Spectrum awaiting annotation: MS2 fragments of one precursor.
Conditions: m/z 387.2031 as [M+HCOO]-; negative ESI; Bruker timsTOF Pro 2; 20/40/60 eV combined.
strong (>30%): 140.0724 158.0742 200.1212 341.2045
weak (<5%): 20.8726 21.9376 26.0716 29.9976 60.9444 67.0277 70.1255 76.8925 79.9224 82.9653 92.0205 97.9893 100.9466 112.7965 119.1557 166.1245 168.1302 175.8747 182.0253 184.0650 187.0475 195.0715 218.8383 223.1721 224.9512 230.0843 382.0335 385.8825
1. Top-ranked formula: C19H26N4O2
2. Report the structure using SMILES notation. CC(C)n1nc(-c2ccccc2)cc1NC(=O)NC1CCCCC1O
3. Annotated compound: 1-[(1R,2R)-2-hydroxycyclohexyl]-3-[3-phenyl-1-(propan-2-yl)-1H-pyrazol-5-yl]urea
